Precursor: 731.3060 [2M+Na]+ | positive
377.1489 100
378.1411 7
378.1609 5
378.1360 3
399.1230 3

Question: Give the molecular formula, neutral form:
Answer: C20H22N2O4
Question: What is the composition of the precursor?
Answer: C40H44N4NaO8+
Question: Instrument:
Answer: Bruker timsTOF Pro 2
Question: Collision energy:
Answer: 40 eV
Question: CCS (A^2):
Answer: 253.4
